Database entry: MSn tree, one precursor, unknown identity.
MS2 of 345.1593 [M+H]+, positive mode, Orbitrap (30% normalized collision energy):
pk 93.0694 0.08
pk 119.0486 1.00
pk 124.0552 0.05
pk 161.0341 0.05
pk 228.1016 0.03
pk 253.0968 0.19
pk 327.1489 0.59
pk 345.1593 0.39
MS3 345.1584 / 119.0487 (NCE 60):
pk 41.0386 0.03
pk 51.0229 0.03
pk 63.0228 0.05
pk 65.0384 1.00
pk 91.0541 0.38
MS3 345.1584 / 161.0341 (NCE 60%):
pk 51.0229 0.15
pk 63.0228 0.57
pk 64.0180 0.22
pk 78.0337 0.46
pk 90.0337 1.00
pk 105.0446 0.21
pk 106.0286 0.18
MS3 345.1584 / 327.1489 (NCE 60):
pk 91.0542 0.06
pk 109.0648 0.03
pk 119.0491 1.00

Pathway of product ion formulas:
C22H21N2O2+, minus C14H14N2O gives C8H7O+
C22H21N2O2+, minus C14H16 gives C8H5N2O2+
C22H21N2O2+, minus H2O gives C22H19N2O+
MolecularFormula: C22H20N2O2
Report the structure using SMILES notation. Cc1ccc(C(=O)Nc2cccc(NC(=O)c3ccc(C)cc3)c2)cc1
